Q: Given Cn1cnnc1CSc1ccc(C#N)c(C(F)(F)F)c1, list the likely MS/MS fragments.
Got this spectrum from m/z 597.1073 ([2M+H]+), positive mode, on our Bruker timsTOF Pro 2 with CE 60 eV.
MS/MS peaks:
high (over 30%): 97.064 [C4H7N3+]. mid (5 to 30%): 96.057 [C4H6N3+] / 279.051 [C12H9F2N4S+].
